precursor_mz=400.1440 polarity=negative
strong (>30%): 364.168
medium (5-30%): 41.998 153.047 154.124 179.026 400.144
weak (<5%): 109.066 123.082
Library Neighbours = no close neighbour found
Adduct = [M+Cl]-
Formula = C18H24FN3O4
Fragments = 364.168 C18H23FN3O4-, 179.026 C8H4FN2O2-, 41.998 CNO-
Rdbe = 8
Smiles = NC(=O)c1cc(NC(=O)N2CCOCC2C2CCCCC2O)ccc1F
Instrument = Orbitrap ID-X, MSn scans merged into one pseudo-MS2
Collision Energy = merged NCE 15/20/40/60
